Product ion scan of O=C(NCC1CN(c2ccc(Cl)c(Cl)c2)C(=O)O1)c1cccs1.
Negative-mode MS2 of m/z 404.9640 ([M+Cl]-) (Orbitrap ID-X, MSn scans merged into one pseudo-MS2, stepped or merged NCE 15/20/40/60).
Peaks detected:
strong (>30%): 159.9723 324.9963
medium (5-30%): 82.9960 146.9380 190.9275 404.9630
